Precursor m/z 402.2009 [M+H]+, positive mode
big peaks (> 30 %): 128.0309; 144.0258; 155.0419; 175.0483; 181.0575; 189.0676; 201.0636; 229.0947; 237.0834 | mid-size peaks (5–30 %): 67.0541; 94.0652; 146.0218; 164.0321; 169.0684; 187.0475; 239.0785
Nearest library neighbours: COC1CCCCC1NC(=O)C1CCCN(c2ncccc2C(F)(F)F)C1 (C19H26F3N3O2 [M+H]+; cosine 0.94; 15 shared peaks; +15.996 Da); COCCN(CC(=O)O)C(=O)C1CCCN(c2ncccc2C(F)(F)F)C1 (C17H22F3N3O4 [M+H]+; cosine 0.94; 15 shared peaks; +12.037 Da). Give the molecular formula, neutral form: C19H26F3N3O3. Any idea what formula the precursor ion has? C19H27F3N3O3+. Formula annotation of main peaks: 229.0947 C11H12F3N2+; 201.0636 C9H8F3N2+; 128.0309 C6H4F2N+. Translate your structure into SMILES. C1CN(C(=O)C2CCCN(c3ncccc3C(F)(F)F)C2)C(CCOC)CO1. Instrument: Bruker timsTOF Pro 2. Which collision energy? 60 eV. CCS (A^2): 187.1.
